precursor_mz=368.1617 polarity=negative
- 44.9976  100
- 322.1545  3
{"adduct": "[M+HCOO]-", "formula": "C19H21N3O2", "precursor_ion": "C20H22N3O4-", "smiles": "COCCn1ccc2c(NC(=O)NCc3ccccc3)cccc21", "name": "1-benzyl-3-(1-(2-methoxyethyl)-1H-indol-4-yl)urea", "instrument": "Orbitrap ID-X", "collision_energy": "NCE 15%"}
